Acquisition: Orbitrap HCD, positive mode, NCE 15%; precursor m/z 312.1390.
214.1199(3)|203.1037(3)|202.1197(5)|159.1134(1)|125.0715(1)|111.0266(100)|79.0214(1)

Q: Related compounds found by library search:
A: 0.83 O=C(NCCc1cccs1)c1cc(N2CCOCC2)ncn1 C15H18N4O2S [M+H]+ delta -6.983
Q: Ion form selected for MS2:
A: [M+H]+
Q: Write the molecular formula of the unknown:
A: C14H21N3O3S
Q: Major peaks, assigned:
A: 202.1197 C8H16N3O3+, 111.0266 C6H7S+
Q: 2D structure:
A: c1cc(C)sc1CNC(=O)N1CCN(C(=O)COC)CC1
